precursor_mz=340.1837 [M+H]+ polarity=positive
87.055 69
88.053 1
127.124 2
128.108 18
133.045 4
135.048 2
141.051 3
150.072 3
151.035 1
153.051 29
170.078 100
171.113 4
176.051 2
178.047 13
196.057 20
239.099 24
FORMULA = C17H23F2N3O2
SMILES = C1Cc2c(F)ccc(F)c2CN1C(=O)NCCNC(=O)C(C)(C)C
INSTRUMENT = Bruker timsTOF Pro 2
COLLISION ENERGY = 40 eV
CCS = 186.6
